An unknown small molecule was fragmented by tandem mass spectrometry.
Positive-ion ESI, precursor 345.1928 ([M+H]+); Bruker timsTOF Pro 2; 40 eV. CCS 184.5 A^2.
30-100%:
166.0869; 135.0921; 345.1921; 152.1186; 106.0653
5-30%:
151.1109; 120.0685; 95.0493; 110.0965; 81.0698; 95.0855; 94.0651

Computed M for [M+H]+: 345.1928 - 1.0073 = 344.1855
Got 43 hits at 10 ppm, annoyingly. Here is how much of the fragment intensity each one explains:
C11H24N10OS 0.0 ppm, 100%
C15H25FN4O4 -1.3 ppm, 100%
C18H24N4O3 +2.0 ppm, 100%
Equal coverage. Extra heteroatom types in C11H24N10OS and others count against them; C18H24N4O3 stands (+2.0 ppm, RDBE 9).
Subformula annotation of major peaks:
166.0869 C9H12NO2+, loss of C9H13N3O
152.1186 C8H14N3+, loss of C10H11NO3
135.0921 C8H11N2+, loss of C10H14N2O3
120.0685 C7H8N2+, loss of C11H17N2O3
110.0965 C7H12N+, loss of C11H13N3O3
106.0653 C7H8N+, loss of C11H17N3O3
95.0855 C7H11+, loss of C11H14N4O3
95.0493 C6H7O+, loss of C12H18N4O2
81.0698 C6H9+, loss of C12H16N4O3
Substructures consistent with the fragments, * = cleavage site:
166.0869 *CN1C(=O)C2CCCCC2C1=O
152.1186 *NCc1ccnc(N(C)C)c1
135.0921 *Cc1ccnc(N(C)C)c1
120.0685 *c1ccnc(N(C)C)c1
Structure: CN(C)c1cc(CNC(=O)CN2C(=O)C3CCCCC3C2=O)ccn1 (C18H24N4O3).
Stereochemistry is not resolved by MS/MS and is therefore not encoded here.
